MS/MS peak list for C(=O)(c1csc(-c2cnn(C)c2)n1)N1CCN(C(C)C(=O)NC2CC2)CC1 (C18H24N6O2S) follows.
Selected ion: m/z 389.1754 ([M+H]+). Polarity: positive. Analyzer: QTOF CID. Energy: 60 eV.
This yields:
120.056 54
137.017 3
164.029 34
191.039 21
192.024 100
210.034 5
235.066 10
261.081 14
Ion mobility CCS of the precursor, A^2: 202.5
